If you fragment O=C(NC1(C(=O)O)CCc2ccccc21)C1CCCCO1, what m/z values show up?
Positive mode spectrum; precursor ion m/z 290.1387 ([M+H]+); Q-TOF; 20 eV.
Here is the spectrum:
85.066 : 520
115.055 : 291
117.071 : 83
130.087 : 769
132.082 : 45
133.065 : 766
143.050 : 45
161.061 : 999
244.133 : 126
